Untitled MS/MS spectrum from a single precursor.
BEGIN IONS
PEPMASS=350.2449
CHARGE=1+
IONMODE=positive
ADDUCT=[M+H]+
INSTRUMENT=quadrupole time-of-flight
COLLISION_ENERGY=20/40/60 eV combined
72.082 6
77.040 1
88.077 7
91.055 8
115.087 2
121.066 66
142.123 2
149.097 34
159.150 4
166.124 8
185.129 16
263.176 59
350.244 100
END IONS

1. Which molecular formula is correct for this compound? C19H31N3O3
2. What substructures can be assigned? methoxy, tertiary amine, urea, benzene ring, morpholine
3. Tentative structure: COc1cccc(CC(C)NC(=O)NCC(C)(C)N2CCOCC2)c1
